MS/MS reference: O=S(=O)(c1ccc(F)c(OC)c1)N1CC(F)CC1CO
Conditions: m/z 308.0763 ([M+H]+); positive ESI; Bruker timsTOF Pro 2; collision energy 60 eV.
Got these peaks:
strong (>30%): 95.0295 [C6H4F+] 110.0168 [C6H3FO+] 77.0391 [C6H5+] 75.0233 [C6H3+]
medium (5-30%): 82.0221 74.0160 97.0454 88.0565 [C4H7FN+]
Collision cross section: 161.2
